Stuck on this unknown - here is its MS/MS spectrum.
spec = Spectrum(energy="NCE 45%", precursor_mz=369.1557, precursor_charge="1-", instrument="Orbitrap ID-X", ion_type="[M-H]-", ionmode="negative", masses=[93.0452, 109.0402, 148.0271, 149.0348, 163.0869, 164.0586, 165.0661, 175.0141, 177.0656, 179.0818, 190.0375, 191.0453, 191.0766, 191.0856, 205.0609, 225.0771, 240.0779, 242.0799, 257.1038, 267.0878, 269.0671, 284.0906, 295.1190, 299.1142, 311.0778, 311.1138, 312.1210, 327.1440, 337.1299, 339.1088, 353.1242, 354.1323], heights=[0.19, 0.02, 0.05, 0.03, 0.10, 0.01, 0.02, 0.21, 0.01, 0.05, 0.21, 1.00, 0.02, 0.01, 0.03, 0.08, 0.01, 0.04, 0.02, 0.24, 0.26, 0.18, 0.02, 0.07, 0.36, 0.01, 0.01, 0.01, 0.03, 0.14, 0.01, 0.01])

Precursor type [M-H]-; M(neutral) = 369.1557 + 1.0073 = 370.1630 Da.
Even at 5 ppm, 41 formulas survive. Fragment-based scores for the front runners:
C13H23N8O3P -0.3 ppm, 74%
C12H19FN10O3 +1.1 ppm, 80%
C19H22N4O4 -3.0 ppm, 98%
Assigned: C19H22N4O4; ppm error -3.0; rings + double bonds 11.
How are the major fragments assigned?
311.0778 C15H11N4O4-, loss of C4H10
267.0878 C14H11N4O2-, loss of C5H10O2
191.0453 C9H7N2O3-, loss of C10H14N2O
190.0375 C9H6N2O3-, loss of C10H15N2O
93.0452 C5H5N2-, loss of C14H16N2O4
Everything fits COc1ccc(NC(C)=O)cc1NC(=O)c1ccnc(NC(=O)C(C)C)c1, a C19H22N4O4 molecule.
